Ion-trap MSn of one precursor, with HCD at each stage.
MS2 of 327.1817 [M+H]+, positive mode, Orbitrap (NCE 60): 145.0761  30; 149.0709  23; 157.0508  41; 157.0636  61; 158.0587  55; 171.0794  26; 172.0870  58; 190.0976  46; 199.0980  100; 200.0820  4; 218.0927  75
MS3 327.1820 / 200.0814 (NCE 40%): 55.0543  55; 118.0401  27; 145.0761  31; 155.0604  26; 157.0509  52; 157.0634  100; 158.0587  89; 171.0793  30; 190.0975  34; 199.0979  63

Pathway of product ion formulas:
C18H23N4O2+, minus C7H13NO gives C11H10N3O+
What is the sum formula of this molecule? C18H22N4O2. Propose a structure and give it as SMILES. O=C(c1ccnc2nc(CC3CC3)[nH]c12)N1CCOCC12CCC2.
